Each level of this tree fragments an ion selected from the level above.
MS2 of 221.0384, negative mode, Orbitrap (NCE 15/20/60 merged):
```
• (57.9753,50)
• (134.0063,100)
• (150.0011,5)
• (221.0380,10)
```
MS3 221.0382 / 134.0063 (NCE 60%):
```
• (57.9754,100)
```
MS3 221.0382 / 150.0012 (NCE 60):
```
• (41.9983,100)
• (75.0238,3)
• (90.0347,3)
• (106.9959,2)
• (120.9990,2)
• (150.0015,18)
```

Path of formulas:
C10H9N2O2S-, minus C3H5NO2 gives C7H4NS-
Adduct	[M-H]-
Formula	C10H10N2O2S
Smiles	CN(CC(=O)O)c1nc2ccccc2s1
